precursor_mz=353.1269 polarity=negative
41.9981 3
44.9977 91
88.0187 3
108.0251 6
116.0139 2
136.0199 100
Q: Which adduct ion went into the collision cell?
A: [M+HCOO]-
Q: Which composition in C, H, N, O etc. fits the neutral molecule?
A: C14H17FN4O3
Q: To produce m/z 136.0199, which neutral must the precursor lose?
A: C8H15N3O4
Q: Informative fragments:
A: 41.9981 = cyanate
Q: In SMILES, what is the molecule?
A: NCC1CN(C(=O)NCc2noc3ccc(F)cc23)CCO1
Q: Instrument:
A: Orbitrap ID-X
Q: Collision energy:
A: NCE 60%
